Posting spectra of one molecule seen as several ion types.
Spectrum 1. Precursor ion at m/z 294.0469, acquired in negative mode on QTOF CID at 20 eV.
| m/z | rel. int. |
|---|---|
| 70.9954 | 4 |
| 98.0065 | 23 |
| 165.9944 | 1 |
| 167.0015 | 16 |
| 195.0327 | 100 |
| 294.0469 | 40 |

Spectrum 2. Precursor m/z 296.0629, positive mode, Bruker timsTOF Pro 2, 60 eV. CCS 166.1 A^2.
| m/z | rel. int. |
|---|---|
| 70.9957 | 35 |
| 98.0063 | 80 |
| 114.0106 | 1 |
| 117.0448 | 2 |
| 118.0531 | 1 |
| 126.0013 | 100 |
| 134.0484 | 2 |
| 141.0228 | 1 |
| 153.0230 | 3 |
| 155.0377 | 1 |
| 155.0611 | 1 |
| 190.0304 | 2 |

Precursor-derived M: 295.0542 from 294.0469 as [M-H]-, 295.0556 from 296.0629 as [M+H]+.
- What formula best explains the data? C13H14ClN3OS
- Determine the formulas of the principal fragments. from the [M+H]+ precursor, 153.0230 C7H6ClN2+; 126.0013 C5H4NOS+; 98.0063 C4H4NS+
- Candidate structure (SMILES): CCNc1ccc(Cl)cc1NC(=O)c1scnc1C
- Title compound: N-[5-chloro-2-(ethylamino)phenyl]-4-methyl-1,3-thiazole-5-carboxamide
